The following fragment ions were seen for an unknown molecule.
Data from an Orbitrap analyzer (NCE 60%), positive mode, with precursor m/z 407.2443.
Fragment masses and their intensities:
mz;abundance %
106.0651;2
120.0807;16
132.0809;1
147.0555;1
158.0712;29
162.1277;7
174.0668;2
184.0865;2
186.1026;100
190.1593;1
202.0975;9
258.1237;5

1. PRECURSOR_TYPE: [M+H]+
2. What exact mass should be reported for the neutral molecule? 406.2369
3. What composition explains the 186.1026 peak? C11H12N3+
4. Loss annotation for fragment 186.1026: C13H19NO2
5. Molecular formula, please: C24H30N4O2
6. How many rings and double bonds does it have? 12
7. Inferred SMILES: c1ccc2c(NCCCN(CCCC)c3ccccc3)nc(C(=O)OCC)nc2c1
